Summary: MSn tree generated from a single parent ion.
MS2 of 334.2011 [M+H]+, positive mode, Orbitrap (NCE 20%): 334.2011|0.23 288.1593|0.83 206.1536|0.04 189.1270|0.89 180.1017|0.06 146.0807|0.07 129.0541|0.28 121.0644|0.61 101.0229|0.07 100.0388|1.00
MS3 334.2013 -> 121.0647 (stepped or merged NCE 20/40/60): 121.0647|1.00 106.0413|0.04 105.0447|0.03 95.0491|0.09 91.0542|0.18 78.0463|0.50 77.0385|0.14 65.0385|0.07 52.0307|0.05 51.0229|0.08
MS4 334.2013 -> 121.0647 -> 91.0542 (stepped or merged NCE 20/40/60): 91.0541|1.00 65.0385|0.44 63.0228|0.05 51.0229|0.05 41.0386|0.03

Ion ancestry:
C19H28NO4+ -(C11H19NO3)-> C8H9O+ -(CH2O)-> C7H7+
1. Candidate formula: C19H27NO4
2. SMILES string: CCOC(=O)CCC(=O)NCC1(c2ccc(OC)cc2)CCCC1
